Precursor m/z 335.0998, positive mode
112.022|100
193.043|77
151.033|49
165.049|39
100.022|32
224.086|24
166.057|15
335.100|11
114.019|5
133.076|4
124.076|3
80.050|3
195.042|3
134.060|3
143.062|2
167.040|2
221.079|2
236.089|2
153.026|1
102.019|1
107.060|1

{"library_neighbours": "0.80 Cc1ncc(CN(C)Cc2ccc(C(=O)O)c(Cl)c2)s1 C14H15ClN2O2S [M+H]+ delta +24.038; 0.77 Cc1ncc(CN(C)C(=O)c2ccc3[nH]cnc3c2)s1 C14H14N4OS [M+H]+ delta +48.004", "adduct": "[M+H]+", "neutral_mass": "334.0922", "formula": "C15H18N4OS2", "fragments": "193.043 C9H9N2OS+, 165.049 C8H9N2S+, 151.033 C7H7N2S+, 112.022 C5H6NS+, 100.022 C4H6NS+", "groups": "amide, imidazole, thiazole", "smiles": "c1sc2nc(C)cn2c1CCC(=O)N(C)CCc1nccs1", "instrument": "Bruker timsTOF Pro 2", "collision_energy": "40 eV", "ccs": "169.8"}
